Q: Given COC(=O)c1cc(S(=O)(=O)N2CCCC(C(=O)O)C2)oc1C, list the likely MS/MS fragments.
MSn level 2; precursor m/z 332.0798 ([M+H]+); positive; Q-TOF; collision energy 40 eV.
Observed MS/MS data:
      m/z abundance
  83.0492        17
  84.0805         8
 109.0288         7
 111.0440        12
 113.0235        30
 123.0079        70
 147.0444        14
 153.0549         8
 155.0343        61
 160.0762        22
 162.0920        15
 174.0917        16
 179.0709        12
 190.0871        10
 191.0701         8
 202.0871        49
 203.0013       100
 206.0819        13
 218.0813         8
 234.1133        39
CCS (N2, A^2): 172.0
